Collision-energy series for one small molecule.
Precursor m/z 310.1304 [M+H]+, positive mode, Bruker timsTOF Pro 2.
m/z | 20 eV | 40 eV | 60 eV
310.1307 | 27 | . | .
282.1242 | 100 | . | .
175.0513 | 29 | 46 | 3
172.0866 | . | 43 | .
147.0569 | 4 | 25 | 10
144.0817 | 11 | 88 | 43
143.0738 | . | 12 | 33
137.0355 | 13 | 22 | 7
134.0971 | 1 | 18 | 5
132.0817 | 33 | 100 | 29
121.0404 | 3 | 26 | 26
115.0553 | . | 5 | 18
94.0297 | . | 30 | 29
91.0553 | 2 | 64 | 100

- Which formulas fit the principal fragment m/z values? 172.0866 C10H10N3+, 137.0355 C6H5N2O2+, 121.0404 C6H5N2O+, 94.0297 C5H4NO+, 91.0553 C7H7+
- Candidate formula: C16H15N5O2
- Common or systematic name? N-(3-hydroxypyridin-2-yl)-5-methyl-1-(4-methylphenyl)-1H-1,2,3-triazole-4-carboxamide
- Output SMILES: Cc1ccc(-n2nnc(C(=O)Nc3ncccc3O)c2C)cc1
